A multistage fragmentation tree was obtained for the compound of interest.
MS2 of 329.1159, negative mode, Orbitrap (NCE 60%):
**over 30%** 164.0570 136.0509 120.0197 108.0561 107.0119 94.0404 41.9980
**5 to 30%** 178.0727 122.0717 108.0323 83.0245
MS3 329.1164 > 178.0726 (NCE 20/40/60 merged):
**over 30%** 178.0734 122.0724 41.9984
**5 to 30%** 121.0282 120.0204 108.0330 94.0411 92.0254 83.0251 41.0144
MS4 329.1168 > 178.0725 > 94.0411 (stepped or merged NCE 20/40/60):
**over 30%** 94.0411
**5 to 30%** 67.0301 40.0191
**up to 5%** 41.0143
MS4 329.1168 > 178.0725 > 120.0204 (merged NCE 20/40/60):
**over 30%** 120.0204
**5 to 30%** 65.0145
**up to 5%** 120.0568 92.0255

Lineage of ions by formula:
C15H14FN6O2- -(C8H6FNO)-> C7H8N5O- -(C2H6N2)-> C5H2N3O-
Adduct	[M-H]-
Formula	C15H15FN6O2
Smiles	CCn1nnc2c(=O)n(CC(=O)NCc3ccc(F)cc3)cnc21
